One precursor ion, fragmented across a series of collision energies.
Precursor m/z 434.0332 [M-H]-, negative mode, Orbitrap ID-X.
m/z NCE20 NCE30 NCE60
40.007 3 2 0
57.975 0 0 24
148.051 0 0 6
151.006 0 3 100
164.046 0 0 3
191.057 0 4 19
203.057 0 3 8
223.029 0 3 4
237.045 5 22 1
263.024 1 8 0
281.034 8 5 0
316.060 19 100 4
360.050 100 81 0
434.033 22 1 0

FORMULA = C17H14ClN5O5S
SMILES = Clc1cccc(NC(=O)CSc2nc3[nH]c(=O)c(CCC(=O)O)nc3c(=O)[nH]2)c1
